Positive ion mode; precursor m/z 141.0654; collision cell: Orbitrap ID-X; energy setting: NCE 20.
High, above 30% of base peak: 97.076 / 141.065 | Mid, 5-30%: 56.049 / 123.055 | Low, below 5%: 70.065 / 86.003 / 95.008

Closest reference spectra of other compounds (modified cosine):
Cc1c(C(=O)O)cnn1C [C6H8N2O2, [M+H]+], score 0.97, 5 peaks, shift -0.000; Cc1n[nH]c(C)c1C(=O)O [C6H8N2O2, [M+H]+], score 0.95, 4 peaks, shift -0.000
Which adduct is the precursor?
[M+H]+
Formulas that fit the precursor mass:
C6H8N2O2 (-3.2 ppm)
Molecular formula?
C6H8N2O2
Resolved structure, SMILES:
Cc1cnn(C)c1C(=O)O
